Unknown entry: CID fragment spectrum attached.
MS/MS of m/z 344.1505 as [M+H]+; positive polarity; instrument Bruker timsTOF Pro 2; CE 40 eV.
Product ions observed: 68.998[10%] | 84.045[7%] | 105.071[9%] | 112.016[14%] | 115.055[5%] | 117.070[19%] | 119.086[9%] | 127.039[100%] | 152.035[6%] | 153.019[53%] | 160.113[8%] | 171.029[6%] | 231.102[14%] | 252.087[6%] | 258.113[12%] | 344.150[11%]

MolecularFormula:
C19H21NO5
Top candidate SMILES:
COc1coc(C(=O)N2CC(c3ccccc3C)OCC2C)cc1=O
